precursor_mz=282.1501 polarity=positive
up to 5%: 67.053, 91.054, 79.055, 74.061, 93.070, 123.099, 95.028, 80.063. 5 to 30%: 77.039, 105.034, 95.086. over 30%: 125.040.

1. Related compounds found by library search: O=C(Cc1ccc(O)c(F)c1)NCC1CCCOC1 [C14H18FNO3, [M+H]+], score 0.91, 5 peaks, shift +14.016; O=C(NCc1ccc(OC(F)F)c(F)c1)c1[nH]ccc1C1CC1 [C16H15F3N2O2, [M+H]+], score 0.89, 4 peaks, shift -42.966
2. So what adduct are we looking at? [M+H]+
3. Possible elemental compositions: C15H20FNO3 (+0.4 ppm), C13H22F3NS (+1.1 ppm), C13H19F4NO (+9.1 ppm); 17 CHNOPSFCl formulas within 10 ppm
4. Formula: C15H20FNO3
5. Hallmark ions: 91.054 = benzyl/tropylium, 77.039 = phenyl
6. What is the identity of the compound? N-(2,2-dimethyloxan-4-yl)-2-(3-fluoro-4-hydroxyphenyl)acetamide
7. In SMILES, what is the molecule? CC1(C)CC(NC(=O)Cc2ccc(O)c(F)c2)CCO1
8. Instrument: Bruker timsTOF Pro 2
9. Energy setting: 60 eV
10. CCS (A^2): 163.5
